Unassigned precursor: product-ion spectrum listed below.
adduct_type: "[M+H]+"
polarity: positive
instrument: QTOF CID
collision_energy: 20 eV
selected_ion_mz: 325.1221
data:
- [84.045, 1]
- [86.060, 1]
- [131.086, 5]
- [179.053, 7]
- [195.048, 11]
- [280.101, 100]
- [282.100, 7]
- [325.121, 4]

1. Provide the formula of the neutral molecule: C15H20N2O4S
2. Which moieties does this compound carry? amide; sulfonamide; benzene ring; morpholine
3. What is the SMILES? NC(=O)C1COCCN1S(=O)(=O)c1ccc2c(c1)CCCC2
